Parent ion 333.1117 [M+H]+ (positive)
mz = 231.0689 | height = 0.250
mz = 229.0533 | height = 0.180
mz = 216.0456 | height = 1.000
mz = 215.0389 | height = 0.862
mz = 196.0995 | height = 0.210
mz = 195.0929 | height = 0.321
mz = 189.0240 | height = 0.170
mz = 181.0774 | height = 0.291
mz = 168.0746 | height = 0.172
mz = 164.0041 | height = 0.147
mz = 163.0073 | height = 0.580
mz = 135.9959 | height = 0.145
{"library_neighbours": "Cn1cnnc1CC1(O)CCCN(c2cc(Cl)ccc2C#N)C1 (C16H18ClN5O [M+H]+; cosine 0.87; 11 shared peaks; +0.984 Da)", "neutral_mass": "332.1040", "candidate_formulas": "C16H17ClN4O2 (+1.3 ppm), C9H13F5N6O2 (+7.3 ppm), C9H22ClFN6S2 (+7.3 ppm), C11H14F6N4O (-8.3 ppm); 82 CHNOPSFCl formulas within 10 ppm", "formula": "C16H17ClN4O2", "smiles": "Cc1noc(CC2(O)CCCN(c3cc(Cl)ccc3C#N)C2)n1", "instrument": "Bruker timsTOF Pro 2", "collision_energy": "60 eV", "ccs": "171.5"}
